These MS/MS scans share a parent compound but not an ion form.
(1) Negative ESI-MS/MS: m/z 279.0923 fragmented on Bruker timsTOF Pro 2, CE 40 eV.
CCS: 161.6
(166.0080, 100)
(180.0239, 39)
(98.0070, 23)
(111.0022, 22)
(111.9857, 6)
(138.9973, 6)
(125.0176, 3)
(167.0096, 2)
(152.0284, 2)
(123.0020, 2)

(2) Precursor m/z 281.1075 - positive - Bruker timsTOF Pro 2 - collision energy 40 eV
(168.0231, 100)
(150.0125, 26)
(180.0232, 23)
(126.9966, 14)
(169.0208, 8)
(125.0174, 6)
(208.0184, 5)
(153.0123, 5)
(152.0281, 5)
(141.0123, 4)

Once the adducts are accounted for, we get 280.0996 from 279.0923 as [M-H]-; 280.1002 from 281.1075 as [M+H]+.
Question: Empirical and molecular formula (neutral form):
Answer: C12H16N4O2S
Question: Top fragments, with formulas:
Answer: from the [M+H]+ precursor, 208.0184 C8H6N3O2S+; 180.0232 C7H6N3OS+; 168.0231 C6H6N3OS+; 152.0281 C6H6N3S+; 150.0125 C6H4N3S+
Question: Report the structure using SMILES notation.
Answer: CCC(C)NC(=O)Cn1cnc2snc(C)c2c1=O
